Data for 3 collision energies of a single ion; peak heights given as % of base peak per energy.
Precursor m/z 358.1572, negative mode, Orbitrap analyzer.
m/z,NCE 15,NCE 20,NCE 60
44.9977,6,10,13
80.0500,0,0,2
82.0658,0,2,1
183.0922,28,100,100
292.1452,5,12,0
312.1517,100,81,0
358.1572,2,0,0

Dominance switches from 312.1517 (C18H19FN3O-) to 183.0922 (C12H11N2-) across the collision energy range.
Precursor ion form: [M+HCOO]-
Product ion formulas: 312.1517 C18H19FN3O-; 292.1452 C18H18N3O-; 183.0922 C12H11N2-
Suggest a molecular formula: C18H20FN3O
Top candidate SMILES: Cc1cc(NC(=O)NC2CC(C)(F)C2)ccc1-c1ccncc1
